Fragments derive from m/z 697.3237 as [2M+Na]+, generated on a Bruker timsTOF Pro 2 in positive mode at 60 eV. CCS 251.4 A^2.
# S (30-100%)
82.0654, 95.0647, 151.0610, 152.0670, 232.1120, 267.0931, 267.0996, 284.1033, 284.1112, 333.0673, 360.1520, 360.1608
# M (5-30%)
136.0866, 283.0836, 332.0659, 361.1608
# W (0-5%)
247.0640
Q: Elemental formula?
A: C21H23NO3
Q: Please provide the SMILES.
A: CC(CC(=O)O)CC(=O)N1Cc2ccccc2C(c2ccccc2)C1
